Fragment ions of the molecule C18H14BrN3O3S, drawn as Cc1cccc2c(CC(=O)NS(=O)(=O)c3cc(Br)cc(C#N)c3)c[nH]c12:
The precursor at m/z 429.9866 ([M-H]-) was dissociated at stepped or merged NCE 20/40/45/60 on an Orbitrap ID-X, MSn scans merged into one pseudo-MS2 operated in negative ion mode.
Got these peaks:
**+++ (> 30 %)** 78.9188 [Br-], 195.9402, 258.9178 [C7H4BrN2O2S-], 429.9864 [C18H13BrN3O3S-]
**++ (5–30 %)** 77.9654 [NO2S-], 115.0302, 194.9563
**+ (≤ 5 %)** 41.9981 [CNO-], 88.0193, 116.0142, 179.9449 [C7H3BrN-]
